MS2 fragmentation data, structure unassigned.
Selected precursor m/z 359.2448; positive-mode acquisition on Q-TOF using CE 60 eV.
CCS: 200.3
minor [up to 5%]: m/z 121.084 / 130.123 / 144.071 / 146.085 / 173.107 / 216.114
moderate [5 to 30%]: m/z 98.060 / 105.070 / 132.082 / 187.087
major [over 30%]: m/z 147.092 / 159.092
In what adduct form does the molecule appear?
[M+H]+
Elemental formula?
C20H30N4O2
Give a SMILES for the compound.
Cc1cc2ncn(CC(=O)NCC3CN(CC(C)C)CCO3)c2cc1C
